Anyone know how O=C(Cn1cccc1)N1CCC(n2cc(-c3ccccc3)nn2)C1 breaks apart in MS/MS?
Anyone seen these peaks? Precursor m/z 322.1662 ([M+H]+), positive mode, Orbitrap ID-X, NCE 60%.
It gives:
{"msms": {"80.049": [100, "C5H6N+"],"91.054": 14,"83.073": [8, "C5H9N+"],"170.096": 7,"70.065": [6, "C4H8N+"],"81.057": [6, "C5H7N+"],"68.049": [5, "C4H6N+"],"53.038": [4, "C4H5+"],"82.065": [4, "C5H8N+"],"153.070": 4,"137.071": [3, "C7H9N2O+"],"128.062": 2}}
